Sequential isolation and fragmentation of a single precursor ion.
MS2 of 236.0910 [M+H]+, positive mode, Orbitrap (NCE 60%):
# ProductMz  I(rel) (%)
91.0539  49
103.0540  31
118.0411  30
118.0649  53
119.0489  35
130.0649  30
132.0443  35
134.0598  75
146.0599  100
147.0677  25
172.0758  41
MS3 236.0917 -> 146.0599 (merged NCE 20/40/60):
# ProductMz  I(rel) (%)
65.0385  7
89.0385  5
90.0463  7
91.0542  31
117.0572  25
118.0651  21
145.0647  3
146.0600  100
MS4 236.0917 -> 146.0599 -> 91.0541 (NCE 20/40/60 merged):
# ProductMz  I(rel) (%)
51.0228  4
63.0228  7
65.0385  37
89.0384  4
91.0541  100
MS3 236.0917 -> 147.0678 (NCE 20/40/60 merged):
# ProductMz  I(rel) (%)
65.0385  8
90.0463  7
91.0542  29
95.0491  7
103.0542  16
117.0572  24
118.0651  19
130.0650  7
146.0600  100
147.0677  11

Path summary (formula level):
C12H14NO4+ -(C3H6O3)-> C9H8NO+ -(C2HNO)-> C7H7+
C12H14NO4+ -(C3H5O3)-> C9H9NO+
1. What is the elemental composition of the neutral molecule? C12H13NO4
2. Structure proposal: CC(O)(CN1Cc2ccccc2C1=O)C(=O)O
